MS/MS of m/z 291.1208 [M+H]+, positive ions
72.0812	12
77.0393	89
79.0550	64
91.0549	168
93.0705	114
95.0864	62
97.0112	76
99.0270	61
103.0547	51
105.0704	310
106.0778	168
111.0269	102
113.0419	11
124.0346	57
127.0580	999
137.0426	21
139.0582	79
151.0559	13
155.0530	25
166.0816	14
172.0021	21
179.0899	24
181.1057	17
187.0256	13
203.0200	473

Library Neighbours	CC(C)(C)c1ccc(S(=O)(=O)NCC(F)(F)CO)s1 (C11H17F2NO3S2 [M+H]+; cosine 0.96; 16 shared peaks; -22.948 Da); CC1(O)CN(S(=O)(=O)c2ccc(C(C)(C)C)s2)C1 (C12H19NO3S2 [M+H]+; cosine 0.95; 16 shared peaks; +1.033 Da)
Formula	C12H22N2O2S2
Groups	primary amine; sulfonamide; thiophene
Smiles	CC(C)(N)CNS(=O)(=O)c1ccc(C(C)(C)C)s1
Name	N-(2-amino-2-methylpropyl)-5-tert-butylthiophene-2-sulfonamide
Instrument	Bruker timsTOF Pro 2
Collision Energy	40 eV
